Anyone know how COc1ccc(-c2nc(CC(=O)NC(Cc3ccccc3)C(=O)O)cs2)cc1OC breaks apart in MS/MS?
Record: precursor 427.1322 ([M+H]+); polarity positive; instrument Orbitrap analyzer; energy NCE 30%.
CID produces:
# Mass	rel. int.
120.081	10
166.086	3
234.058	100
262.053	40
280.064	25
381.127	23
427.132	6
